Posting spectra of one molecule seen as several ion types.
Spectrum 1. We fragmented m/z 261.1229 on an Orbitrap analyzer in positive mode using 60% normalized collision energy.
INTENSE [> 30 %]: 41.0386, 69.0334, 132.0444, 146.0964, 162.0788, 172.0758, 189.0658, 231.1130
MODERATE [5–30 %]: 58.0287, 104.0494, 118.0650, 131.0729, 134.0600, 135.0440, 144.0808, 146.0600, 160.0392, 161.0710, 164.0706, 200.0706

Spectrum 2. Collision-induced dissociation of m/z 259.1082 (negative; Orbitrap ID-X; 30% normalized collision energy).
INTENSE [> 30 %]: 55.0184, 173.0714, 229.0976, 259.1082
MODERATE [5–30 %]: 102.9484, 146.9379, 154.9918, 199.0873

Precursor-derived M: 260.1156 from 261.1229 as [M+H]+, 260.1155 from 259.1082 as [M-H]-.
Q: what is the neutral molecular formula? C14H16N2O3
Peak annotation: from the [M-H]- precursor, 229.0976 C13H13N2O2-, 199.0873 C12H11N2O-, 173.0714 C10H9N2O-, 55.0184 C3H3O-
2D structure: CN1Cc2c(NC(=O)C3(C)COC3)cccc2C1=O
